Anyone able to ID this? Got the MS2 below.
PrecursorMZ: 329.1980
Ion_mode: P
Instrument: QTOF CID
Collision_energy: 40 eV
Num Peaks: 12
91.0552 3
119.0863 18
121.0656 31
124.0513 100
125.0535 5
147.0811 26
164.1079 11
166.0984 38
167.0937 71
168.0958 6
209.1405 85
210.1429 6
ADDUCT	[M+H]+
NEUTRAL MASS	328.1899
PRECURSOR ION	C18H25N4O2+
FRAGMENTS	209.1405 C10H17N4O+; 167.0937 C7H11N4O+; 166.0984 C8H12N3O+; 164.1079 C10H14NO+; 147.0811 C10H11O+; 124.0513 C5H6N3O+; 121.0656 C8H9O+; 119.0863 C9H11+
DIAGNOSTIC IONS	91.0552 = benzyl/tropylium
FORMULA	C18H24N4O2
RDBE	9
GROUPS	urea; benzene ring; pyrazole
SMILES	Cc1ccc2c(c1)CN(C(=O)Nc1cc(C)n(C(C)C)n1)CCO2
